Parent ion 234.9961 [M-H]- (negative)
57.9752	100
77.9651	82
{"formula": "C5H8N4O3S2", "fragments": "77.9651 NO2S-", "class": "Organoheterocyclic compounds > Azoles > Thiadiazoles", "smiles": "CC(=O)N=c1sc(S(N)(=O)=O)nn1C", "name": "methazolamide", "instrument": "Orbitrap ID-X", "collision_energy": "30% (normalized)"}
